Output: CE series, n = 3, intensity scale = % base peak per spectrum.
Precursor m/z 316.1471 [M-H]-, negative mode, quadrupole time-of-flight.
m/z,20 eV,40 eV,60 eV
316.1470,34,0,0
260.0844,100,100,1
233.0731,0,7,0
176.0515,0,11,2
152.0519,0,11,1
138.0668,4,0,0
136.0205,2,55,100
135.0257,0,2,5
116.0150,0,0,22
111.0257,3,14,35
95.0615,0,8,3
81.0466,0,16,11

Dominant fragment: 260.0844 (C13H11FN3O2-) at low energy, 136.0205 (C7H3FNO-) at high energy.
{"fragments": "260.0844 C13H11FN3O2-, 176.0515 C10H7FNO-, 152.0519 C8H7FNO-, 136.0205 C7H3FNO-, 111.0257 C6H4FO-", "formula": "C17H20FN3O2", "smiles": "c1cc(F)cc2c1C(NC(=O)c1cc(C)nn1C)CC(C)(C)O2"}
